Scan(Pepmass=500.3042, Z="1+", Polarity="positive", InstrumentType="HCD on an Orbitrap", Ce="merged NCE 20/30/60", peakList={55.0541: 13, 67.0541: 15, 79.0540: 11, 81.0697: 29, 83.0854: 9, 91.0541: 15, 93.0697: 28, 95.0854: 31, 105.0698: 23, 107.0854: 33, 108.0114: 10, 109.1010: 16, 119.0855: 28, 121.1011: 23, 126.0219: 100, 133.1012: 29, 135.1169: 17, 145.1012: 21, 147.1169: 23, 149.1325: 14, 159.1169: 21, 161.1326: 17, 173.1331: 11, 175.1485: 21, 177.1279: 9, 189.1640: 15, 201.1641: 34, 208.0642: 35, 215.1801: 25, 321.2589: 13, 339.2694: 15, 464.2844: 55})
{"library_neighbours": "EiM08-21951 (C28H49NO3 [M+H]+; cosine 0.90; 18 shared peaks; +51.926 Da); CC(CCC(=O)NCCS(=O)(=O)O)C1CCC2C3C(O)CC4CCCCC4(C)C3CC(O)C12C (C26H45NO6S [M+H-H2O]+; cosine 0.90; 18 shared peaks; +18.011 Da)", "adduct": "[M+H]+", "formula": "C26H45NO6S", "class": "Lipids and lipid-like molecules > Steroids and steroid derivatives > Bile acids, alcohols and derivatives", "np_class": "Terpenoids; Steroids; Cholane steroids", "groups": "amide; alcohol; sulfonic acid; steroid-type tetracycle", "smiles": "CC(CCC(=O)NCCS(=O)(=O)O)C1CCC2C3C(O)CC4CC(O)CCC4(C)C3CCC12C", "main_genus": "Homo"}
